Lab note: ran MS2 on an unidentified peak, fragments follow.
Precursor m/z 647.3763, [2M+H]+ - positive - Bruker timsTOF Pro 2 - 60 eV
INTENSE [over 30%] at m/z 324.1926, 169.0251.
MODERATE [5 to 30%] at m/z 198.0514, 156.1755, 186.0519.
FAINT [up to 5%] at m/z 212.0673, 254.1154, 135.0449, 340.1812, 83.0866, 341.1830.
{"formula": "C16H25N3O4", "groups": "amide, methoxy, pyrimidine", "smiles": "C(=O)(c1[nH]c(=O)[nH]c(=O)c1OC)N1CCC(C)(C)CC(C)(C)C1", "name": "5-methoxy-6-(3,3,5,5-tetramethylazepane-1-carbonyl)-1,2,3,4-tetrahydropyrimidine-2,4-dione"}
